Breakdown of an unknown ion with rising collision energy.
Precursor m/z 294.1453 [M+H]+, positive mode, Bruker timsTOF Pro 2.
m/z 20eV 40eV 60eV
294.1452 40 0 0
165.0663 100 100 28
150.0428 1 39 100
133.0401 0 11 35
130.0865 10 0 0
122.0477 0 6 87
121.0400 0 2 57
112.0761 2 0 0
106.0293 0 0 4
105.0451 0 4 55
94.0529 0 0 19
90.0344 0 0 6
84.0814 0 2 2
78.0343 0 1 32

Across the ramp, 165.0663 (C8H9N2O2+) is the base peak at the low end and 150.0428 (C7H6N2O2+) at the high end.
Which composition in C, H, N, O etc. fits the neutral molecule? C14H19N3O4. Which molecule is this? 1-[(6-methoxy-2-methylpyridin-3-yl)carbamoyl]-3-methylpyrrolidine-3-carboxylic acid. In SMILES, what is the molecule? COc1ccc(NC(=O)N2CCC(C)(C(=O)O)C2)c(C)n1.
